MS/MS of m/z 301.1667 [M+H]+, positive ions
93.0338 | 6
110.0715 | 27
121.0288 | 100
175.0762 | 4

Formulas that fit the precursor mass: C16H20N4O2 (+2.7 ppm), C12H25FO7 (+3.3 ppm), C13H26F2O3S (+7.8 ppm); 25 CHNOPSFCl formulas within 10 ppm. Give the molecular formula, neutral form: C16H20N4O2. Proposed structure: C(=O)(NCCc1nncn1C)c1ccc(OCC2CC2)cc1. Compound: 4-(cyclopropylmethoxy)-N-[2-(4-methyl-4H-1,2,4-triazol-3-yl)ethyl]benzamide. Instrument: Bruker timsTOF Pro 2. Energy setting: 40 eV. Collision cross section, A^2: 181.3.
